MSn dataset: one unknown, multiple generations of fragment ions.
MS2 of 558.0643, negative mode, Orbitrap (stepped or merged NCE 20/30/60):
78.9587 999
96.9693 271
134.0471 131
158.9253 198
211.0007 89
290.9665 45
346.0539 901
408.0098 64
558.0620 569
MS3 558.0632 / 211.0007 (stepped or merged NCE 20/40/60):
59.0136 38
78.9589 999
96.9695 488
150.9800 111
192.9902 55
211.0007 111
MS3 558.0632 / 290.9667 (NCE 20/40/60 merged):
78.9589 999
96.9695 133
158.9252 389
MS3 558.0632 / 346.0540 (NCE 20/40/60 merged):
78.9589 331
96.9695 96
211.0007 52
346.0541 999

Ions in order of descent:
C15H22N5O14P2-, minus C10H14N5O7P gives C5H8O7P-
Question: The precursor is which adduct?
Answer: [M-H]-
Question: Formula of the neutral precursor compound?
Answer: C15H23N5O14P2
Question: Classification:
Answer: Nucleosides, nucleotides, and analogues > Purine nucleotides > Purine ribonucleotides
Question: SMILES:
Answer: Nc1ncnc2c1ncn2C1OC(COP(=O)(O)OP(=O)(O)OCC(O)C(O)C(O)C=O)C(O)C1O
Question: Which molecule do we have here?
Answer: Adenosine 5'-diphosphoribose
Question: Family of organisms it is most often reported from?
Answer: Fabaceae
